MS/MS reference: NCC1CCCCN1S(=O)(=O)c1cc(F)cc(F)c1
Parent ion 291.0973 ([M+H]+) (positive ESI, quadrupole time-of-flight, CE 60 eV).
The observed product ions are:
n|Peak m/z|norm. int.|Annotation
1|141.027|100|
2|113.020|1000|C6H3F2+
3|93.014|26|C6H2F+
4|84.082|56|C5H10N+
5|82.065|25|C5H8N+
Ion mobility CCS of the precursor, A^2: 165.2
